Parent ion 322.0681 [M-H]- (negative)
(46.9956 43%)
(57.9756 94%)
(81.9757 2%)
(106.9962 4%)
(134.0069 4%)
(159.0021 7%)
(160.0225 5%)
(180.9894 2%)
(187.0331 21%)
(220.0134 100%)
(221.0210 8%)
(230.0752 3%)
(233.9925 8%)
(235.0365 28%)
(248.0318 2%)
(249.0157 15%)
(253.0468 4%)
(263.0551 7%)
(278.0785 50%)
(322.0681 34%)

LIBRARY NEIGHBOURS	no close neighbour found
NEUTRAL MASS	323.0762
CANDIDATE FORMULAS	C11H21ClF3NS2 (-0.7 ppm), C14H17N3O2S2 (-2.6 ppm), C14H14FN3O3S (+4.3 ppm), C11H19Cl2N5S (+4.8 ppm); 37 CHNOPSFCl formulas within 5 ppm
FORMULA	C14H17N3O2S2
FRAGMENTS	278.0785 C13H16N3S2-, 220.0134 C10H8N2S2-, 46.9956 CH3S-
SMILES	O=C(O)CN(C)c1nc(SC)nc2sc3c(c12)CCCC3
INSTRUMENT	Orbitrap ID-X, MSn scans merged into one pseudo-MS2
COLLISION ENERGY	NCE 20/30/40/60 merged
